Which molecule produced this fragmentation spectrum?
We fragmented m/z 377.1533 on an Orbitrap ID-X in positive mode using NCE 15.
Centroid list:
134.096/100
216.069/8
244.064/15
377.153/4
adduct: [M+H]+
neutral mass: 376.1457
precursor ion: C19H25N2O4S+
formula: C19H24N2O4S
smiles: O=C(NCC(=O)N1CCCc2ccccc21)C1CC12CCS(=O)(=O)CC2
